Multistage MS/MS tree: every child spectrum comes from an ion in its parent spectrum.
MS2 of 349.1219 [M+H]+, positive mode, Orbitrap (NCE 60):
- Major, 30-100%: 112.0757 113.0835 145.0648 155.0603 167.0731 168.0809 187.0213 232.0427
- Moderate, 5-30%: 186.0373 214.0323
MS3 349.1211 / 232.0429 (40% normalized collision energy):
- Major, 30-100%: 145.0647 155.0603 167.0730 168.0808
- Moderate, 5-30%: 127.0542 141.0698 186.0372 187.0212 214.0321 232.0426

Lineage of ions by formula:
C17H21N2O4S+, minus C5H11NO2 gives C12H10NO2S+
FORMULA	C17H20N2O4S
SMILES	O=C(NCCCOC)C(C)N1c2cccc3cccc(c23)S1(=O)=O
